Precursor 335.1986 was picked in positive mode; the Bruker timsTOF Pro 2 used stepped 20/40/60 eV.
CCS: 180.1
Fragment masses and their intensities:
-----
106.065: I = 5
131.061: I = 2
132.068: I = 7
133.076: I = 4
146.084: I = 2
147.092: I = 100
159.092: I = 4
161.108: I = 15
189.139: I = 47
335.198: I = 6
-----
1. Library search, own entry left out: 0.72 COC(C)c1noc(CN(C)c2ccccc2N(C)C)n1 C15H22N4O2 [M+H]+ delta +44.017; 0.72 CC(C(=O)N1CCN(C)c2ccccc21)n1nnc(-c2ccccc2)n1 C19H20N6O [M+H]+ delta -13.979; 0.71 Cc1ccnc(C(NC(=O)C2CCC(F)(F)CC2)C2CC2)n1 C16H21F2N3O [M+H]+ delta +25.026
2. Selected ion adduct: [M+H]+
3. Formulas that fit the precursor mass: C21H25F3 (+1.5 ppm), C19H22N6 (+2.2 ppm), C11H23F5N6 (+2.7 ppm), C15H27F5O2 (-5.4 ppm), C14H28FN4O2P (-6.2 ppm); 28 CHNOPSFCl formulas within 10 ppm
4. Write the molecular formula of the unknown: C19H22N6
5. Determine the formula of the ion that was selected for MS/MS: C19H23N6+
6. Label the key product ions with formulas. 189.139 C12H17N2+; 161.108 C10H13N2+; 147.092 C9H11N2+
7. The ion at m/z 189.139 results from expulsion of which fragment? C7H6N4
8. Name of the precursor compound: 2,5-dimethyl-1-[(1-phenyl-1H-1,2,3,4-tetrazol-5-yl)methyl]-2,3,4,5-tetrahydro-1H-1,5-benzodiazepine
9. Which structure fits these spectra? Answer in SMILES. CC1CCN(C)c2ccccc2N1Cc1nnnn1-c1ccccc1
